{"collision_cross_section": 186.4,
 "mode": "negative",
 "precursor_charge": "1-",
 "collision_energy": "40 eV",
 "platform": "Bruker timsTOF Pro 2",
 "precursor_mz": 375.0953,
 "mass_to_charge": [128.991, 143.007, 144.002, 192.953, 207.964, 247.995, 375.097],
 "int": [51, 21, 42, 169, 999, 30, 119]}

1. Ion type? [M-H]-
2. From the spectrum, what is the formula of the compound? C16H22ClFN2O3S
3. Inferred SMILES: CC(C)(NS(=O)(=O)c1ccc(F)c(Cl)c1)C(=O)NCC1CCCC1
